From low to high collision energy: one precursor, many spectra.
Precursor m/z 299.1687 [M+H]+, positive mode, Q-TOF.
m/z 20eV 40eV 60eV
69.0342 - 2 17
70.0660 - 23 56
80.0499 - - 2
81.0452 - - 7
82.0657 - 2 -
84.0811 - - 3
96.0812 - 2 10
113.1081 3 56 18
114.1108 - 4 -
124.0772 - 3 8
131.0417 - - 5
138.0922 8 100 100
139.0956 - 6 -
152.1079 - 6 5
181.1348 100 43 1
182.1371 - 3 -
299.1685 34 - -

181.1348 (C10H17N2O+) rules the low-energy spectrum, and 138.0922 (C8H12NO+) rules the high-energy one.
fragments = 181.1348 C10H17N2O+; 138.0922 C8H12NO+; 113.1081 C6H13N2+; 96.0812 C6H10N+; 70.0660 C4H8N+; 69.0342 C4H5O+
formula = C14H20F2N4O
smiles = O=C(NC1CCN(Cc2nccn2C(F)F)CC1)C1CC1
name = N-(1-{[1-(difluoromethyl)-1H-imidazol-2-yl]methyl}piperidin-4-yl)cyclopropanecarboxamide
